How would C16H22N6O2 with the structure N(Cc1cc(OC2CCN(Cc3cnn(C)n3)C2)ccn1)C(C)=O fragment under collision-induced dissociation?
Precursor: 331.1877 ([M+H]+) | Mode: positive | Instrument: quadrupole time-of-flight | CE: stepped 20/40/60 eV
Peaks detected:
strong (>30%): 96.056 [C4H6N3+] 165.114 [C8H13N4+]
medium (5-30%): 331.188 [C16H23N6O2+] 69.044 167.082 [C8H11N2O2+]
weak (<5%): 125.071 [C6H9N2O+] 108.044 [C6H6NO+]
CCS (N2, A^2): 176.2
